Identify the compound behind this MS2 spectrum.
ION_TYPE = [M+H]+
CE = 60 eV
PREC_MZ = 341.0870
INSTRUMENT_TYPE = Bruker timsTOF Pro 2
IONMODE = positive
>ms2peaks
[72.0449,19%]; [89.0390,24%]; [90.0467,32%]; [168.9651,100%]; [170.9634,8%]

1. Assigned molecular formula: C15H21BrN2O2
2. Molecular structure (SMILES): CN(C)C(=O)N(Cc1cccc(Br)c1)C1CCOCC1
